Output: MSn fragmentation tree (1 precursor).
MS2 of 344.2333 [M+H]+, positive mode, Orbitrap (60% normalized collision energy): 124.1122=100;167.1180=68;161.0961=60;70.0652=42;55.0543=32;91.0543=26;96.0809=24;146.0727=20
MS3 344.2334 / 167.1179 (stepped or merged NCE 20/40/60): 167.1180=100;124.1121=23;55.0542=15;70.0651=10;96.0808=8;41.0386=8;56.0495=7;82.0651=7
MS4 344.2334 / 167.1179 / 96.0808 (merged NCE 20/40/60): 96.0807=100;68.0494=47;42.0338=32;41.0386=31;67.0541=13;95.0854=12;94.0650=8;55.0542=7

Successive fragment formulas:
C20H30N3O2+, minus C11H15NO gives C9H15N2O+, minus C3H5NO gives C6H10N+
Formula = C20H29N3O2
Name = N-(1-cyclopropylpiperidin-4-yl)-3-(4-methoxyphenyl)pyrrolidine-1-carboxamide
Smiles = COc1ccc(C2CCN(C(=O)NC3CCN(C4CC4)CC3)C2)cc1
